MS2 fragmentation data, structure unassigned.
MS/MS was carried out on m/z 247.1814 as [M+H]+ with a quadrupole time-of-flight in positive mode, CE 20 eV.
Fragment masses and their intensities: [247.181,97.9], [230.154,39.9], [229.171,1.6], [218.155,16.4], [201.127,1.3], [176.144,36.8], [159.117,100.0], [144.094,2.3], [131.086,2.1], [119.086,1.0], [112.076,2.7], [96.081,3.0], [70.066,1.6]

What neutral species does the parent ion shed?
H3N (ammonia) to 230.154
From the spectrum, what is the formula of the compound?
C15H22N2O
What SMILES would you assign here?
c1ccc(C)c(C)c1C1CCCN1C(=O)CCN
Compound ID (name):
3-amino-1-[2-(2,3-dimethylphenyl)pyrrolidin-1-yl]propan-1-one
